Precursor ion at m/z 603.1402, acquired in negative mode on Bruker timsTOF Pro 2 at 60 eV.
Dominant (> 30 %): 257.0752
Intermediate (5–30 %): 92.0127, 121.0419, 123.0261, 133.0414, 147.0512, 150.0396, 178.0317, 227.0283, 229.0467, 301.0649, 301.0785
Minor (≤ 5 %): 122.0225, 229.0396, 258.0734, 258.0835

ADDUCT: [2M-H]-
FORMULA: C15H14N2O3S
FRAGMENTS: 257.0752 C14H13N2OS-, 227.0283 C12H7N2OS-, 178.0317 C9H8NOS-, 133.0414 C7H5N2O-, 123.0261 C7H7S-, 121.0419 C6H5N2O-, 92.0127 C5H2NO-
SMILES: O=C(O)c1ccc(C(=O)N2CCCC2c2ccsc2)cn1
